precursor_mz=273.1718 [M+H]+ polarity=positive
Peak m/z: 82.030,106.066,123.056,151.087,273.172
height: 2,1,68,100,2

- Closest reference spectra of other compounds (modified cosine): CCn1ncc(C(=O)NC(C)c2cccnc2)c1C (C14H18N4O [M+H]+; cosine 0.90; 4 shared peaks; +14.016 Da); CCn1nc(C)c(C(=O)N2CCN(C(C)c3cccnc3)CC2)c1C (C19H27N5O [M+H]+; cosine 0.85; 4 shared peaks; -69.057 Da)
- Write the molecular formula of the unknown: C15H20N4O
- For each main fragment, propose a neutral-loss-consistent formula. 151.087 C8H11N2O+; 123.056 C6H7N2O+
- Can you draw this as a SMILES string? CCn1nc(C)c(C(=O)NC(C)c2ccccn2)c1C
- MS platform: Bruker timsTOF Pro 2
- CE: 20/40/60 eV combined
- CCS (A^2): 167.0
